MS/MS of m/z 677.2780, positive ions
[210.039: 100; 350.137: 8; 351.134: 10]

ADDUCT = [2M+Na]+
FORMULA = C15H17N7O2
SMILES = Cc1noc(C)c1CN(C)C(=O)Nc1cnn(-c2ncccn2)c1
INSTRUMENT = Bruker timsTOF Pro 2
COLLISION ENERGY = 60 eV
CCS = 291.8
